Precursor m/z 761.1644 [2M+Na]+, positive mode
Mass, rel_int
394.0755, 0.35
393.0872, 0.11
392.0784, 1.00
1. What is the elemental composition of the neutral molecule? C19H16ClN3O3
2. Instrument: Bruker timsTOF Pro 2
3. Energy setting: 20 eV
4. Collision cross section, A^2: 240.2
